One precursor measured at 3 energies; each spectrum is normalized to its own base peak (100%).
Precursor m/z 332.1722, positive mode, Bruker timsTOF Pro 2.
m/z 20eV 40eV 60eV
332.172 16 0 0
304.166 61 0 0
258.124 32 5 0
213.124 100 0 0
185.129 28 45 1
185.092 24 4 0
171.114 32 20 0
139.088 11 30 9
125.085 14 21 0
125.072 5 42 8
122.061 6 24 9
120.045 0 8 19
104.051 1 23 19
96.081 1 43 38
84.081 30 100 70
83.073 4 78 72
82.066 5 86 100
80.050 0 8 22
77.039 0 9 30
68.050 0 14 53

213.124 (C10H17N2O3+) is most intense at low collision energy but is overtaken by 82.066 (C5H8N+) at high collision energy.
Give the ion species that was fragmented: [M+H]+. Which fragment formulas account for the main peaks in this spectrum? 213.124 C10H17N2O3+; 185.129 C9H17N2O2+; 185.092 C8H13N2O3+; 171.114 C8H15N2O2+; 139.088 C7H11N2O+; 125.072 C6H9N2O+; 122.061 C7H8NO+; 120.045 C7H6NO+. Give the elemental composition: C16H21N5O3. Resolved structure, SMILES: CCOC(=O)NC1CCCN(C(=O)Cn2nnc3ccccc32)C1.
